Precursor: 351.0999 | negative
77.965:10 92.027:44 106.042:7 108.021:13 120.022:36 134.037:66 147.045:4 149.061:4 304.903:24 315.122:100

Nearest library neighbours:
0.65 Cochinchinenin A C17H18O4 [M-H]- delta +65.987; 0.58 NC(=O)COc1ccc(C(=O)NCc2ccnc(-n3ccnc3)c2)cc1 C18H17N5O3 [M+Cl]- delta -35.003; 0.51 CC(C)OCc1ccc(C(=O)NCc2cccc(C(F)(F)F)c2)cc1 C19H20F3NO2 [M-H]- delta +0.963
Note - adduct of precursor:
[M+Cl]-
neutral_monoisotopic_mass:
316.1311
Which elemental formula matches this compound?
C18H20O5
Which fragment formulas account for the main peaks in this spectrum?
315.122 C18H19O5-; 134.037 C8H6O2-; 92.027 C6H4O-
Which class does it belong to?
Phenylpropanoids and polyketides > Linear 1,3-diarylpropanoids > Chalcones and dihydrochalcones
Which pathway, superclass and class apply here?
Shikimates and Phenylpropanoids > Flavonoids > Chalcones
Which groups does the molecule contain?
ketone; phenol; methoxy; benzene ring
Proposed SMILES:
COc1cc(OC)c(CCC(=O)c2ccc(O)cc2)c(OC)c1
What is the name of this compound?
Loureirin B
Isolated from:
Garcinia dulcis
MS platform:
Orbitrap ID-X, MSn scans merged into one pseudo-MS2
CE:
merged NCE 15/20/40/60
